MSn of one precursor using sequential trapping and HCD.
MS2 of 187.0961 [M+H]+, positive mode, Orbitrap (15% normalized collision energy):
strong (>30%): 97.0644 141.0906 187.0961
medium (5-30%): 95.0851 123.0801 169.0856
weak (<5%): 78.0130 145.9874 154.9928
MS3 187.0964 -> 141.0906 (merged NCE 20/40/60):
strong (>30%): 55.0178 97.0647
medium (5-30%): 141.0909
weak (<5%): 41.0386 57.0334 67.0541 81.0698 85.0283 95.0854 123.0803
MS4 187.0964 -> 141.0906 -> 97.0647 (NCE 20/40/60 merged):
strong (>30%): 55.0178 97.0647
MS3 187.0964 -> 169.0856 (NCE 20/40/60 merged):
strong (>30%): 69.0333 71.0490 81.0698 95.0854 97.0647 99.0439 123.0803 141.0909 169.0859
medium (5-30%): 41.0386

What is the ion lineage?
C9H15O4+ -(CH2O2)-> C8H13O2+ -(C2H4O)-> C6H9O+
C9H15O4+ -(H2O)-> C9H13O3+
{"formula": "C9H14O4", "smiles": "O1C(C(=O)O)CCC1C1CCCO1"}
